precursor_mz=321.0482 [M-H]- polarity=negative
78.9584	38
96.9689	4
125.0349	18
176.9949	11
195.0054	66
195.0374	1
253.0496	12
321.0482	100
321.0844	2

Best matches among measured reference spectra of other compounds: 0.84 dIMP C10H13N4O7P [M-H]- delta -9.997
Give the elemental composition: C10H15N2O8P
Proper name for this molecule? 5'-Thymidylic acid
Structural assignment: c1(C)cn(C2CC(O)C(COP(=O)(O)O)O2)c(=O)[nH]c1=O
Instrument: Orbitrap ID-X
Energy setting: 20% (normalized)
